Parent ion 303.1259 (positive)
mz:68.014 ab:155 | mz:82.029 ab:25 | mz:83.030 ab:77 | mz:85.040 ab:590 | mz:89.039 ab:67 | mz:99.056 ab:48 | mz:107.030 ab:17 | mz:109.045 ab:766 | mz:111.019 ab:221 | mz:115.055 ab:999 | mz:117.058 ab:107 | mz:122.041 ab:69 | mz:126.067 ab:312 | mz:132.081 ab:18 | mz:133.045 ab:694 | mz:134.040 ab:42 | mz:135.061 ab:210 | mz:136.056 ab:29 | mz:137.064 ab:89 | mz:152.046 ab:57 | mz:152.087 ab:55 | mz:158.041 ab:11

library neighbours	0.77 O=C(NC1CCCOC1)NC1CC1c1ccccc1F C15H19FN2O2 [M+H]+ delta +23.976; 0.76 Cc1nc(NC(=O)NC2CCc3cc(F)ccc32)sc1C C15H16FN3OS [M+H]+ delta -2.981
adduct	[M+H]+
neutral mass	302.1179
formula	C15H15FN4O2
fragments	137.064 C8H8FN+; 135.061 C9H8F+; 133.045 C9H6F+; 126.067 C5H8N3O+; 122.041 C7H5FN+; 115.055 C9H7+; 109.045 C7H6F+; 89.039 C7H5+
groups	methoxy, urea, benzene ring, pyrimidine, aryl fluoride
smiles	COc1cc(NC(=O)NC2(c3ccccc3F)CC2)ncn1
instrument	Bruker timsTOF Pro 2
collision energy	60 eV
ccs	166.2
